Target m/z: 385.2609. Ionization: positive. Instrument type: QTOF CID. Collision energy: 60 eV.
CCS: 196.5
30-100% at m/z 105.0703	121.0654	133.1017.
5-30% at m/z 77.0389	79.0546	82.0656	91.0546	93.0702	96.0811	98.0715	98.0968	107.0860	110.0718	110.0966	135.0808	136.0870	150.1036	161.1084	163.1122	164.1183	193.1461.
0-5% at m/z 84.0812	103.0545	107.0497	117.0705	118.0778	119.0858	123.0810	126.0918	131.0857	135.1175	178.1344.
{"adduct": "[M+H]+", "formula": "C22H32N4O2", "smiles": "Cc1nc(C)n(CC2CCCN(C(=O)COc3ccc(C(C)C)c(C)c3)C2)n1"}
